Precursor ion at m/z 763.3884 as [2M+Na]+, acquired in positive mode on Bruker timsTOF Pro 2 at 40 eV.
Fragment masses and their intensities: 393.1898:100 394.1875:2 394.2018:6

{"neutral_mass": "370.2005", "precursor_ion": "C40H52N8NaO6+", "fragments": "393.1898 C20H26N4NaO3+", "formula": "C20H26N4O3", "rdbe": "10", "groups": "amide, methoxy, benzene ring, pyrrolidine, pyrazole", "smiles": "COCCc1cc(NC(=O)C2CCCN2C(=O)Cc2ccccc2)n(C)n1"}
